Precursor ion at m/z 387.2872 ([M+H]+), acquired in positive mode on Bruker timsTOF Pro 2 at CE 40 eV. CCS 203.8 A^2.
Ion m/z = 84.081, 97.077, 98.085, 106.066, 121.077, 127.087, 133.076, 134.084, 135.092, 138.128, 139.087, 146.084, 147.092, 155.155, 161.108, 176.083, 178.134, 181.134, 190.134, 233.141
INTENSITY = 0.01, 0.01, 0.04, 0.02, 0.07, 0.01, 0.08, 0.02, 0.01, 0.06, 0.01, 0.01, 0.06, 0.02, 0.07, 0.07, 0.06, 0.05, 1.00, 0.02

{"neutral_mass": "386.2794", "precursor_ion": "C21H35N6O+", "fragments": "190.134 C11H16N3+; 176.083 C9H10N3O+; 161.108 C10H13N2+; 133.076 C8H9N2+; 121.077 C7H9N2+", "formula": "C21H34N6O", "rdbe": "8", "groups": "tertiary amine; urea; pyridine; piperidine; piperazine", "name": "1-[1-(cyclopropylmethyl)piperidin-4-yl]-3-{[6-(4-methylpiperazin-1-yl)pyridin-3-yl]methyl}urea", "smiles": "CN1CCN(c2ccc(CNC(=O)NC3CCN(CC4CC4)CC3)cn2)CC1"}
